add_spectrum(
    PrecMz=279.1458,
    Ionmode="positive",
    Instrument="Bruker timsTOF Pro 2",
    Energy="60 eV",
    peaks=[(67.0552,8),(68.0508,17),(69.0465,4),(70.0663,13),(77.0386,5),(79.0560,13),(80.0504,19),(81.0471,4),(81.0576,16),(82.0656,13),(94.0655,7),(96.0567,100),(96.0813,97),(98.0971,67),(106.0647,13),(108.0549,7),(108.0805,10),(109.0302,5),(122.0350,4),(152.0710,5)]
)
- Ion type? [M+H]+
- Neutral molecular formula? C13H18N4O3
- Substructures: amide; lactam; methoxy; pyrimidine
- Name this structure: 2-(3-methoxy-2-oxoazepan-1-yl)-N-(pyrimidin-5-yl)acetamide
- Translate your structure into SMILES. COC1CCCCN(CC(=O)Nc2cncnc2)C1=O
